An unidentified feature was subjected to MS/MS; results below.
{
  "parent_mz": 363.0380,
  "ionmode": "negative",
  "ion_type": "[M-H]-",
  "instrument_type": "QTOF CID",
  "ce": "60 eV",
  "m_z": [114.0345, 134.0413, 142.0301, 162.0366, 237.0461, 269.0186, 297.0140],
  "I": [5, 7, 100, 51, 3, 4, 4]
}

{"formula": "C17H14ClFN2O2S", "smiles": "c1(CN(CC)C(=O)c2cc(=O)[nH]c3ccc(F)cc23)ccc(Cl)s1"}
